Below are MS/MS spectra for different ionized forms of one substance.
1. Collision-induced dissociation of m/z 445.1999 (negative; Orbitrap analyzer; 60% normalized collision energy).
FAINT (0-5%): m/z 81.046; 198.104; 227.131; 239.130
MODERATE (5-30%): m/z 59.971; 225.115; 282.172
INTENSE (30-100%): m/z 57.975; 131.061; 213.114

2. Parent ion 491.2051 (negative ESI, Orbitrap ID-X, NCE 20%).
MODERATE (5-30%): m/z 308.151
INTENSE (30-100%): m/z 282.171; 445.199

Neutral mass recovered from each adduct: 446.2072 from 445.1999 as [M-H]-; 446.2069 from 491.2051 as [M+HCOO]-.
Formula: C24H26N6O3
Fragments: from the [M+HCOO]- precursor, 445.199 C24H25N6O3-, 308.151 C17H18N5O-
Smiles: Cc1ccc(Nc2nc(C)cc(N3CCN(C(=O)Nc4ccc5c(c4)OCO5)CC3)n2)cc1
Name: N-(2H-1,3-BENZODIOXOL-5-YL)-4-{6-METHYL-2-[(4-METHYLPHENYL)AMINO]PYRIMIDIN-4-YL}PIPERAZINE-1-CARBOXAMIDE
